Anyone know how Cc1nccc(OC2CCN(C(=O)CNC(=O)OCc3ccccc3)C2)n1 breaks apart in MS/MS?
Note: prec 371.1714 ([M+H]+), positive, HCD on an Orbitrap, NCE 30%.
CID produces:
70.065 32 C4H8N+
91.054 100 C7H7+
111.055 18 C5H7N2O+
120.080 12 C8H10N+
160.112 3
180.113 5 C9H14N3O+
201.102 13 C12H13N2O+
217.134 6 C13H17N2O+
327.182 4 C18H23N4O2+
